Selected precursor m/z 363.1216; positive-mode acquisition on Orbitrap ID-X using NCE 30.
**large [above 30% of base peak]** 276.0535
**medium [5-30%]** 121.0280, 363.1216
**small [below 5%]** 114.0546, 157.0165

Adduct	[M+H]+
Formula	C17H19ClN4O3
Fragments	276.0535 C13H11ClN3O2+
Smiles	CCn1ncc(Cl)c1C(=O)Nc1ccc(C(=O)N2CCOCC2)cc1
